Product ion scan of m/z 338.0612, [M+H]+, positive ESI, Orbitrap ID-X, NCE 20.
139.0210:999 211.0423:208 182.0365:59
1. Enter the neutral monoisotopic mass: 337.0539
2. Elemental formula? C16H16ClNO3S
3. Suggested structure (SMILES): N(C(=O)CCS(=O)(=O)c1ccc(C)cc1)c1ccc(Cl)cc1
